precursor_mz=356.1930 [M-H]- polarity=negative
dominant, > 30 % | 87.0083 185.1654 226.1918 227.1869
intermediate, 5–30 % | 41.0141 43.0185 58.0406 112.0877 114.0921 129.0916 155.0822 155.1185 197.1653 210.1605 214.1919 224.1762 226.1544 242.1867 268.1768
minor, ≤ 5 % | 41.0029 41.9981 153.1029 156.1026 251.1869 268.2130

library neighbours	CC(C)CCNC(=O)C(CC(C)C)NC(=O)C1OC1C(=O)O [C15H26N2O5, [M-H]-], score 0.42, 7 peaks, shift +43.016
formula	C15H27N5O5
class	Oxirane carboxylic acids and derivatives
smiles	CC(C)CC(NC(=O)C1OC1C(=O)O)C(=O)NCCCCN=C(N)N
instrument	Orbitrap ID-X
collision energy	NCE 30
